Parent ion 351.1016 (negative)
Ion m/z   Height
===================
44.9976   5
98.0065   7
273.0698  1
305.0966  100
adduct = [M+HCOO]-
candidate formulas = C18H14F4 (+0.8 ppm), C15H18N2O3S (-1.4 ppm), C10H21F2O6P (-3.2 ppm); 29 CHNOPSFCl formulas within 5 ppm
formula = C15H18N2O3S
smiles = COc1cccc(C(CNC(=O)Nc2cccs2)OC)c1
instrument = Orbitrap ID-X
collision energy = 15% (normalized)
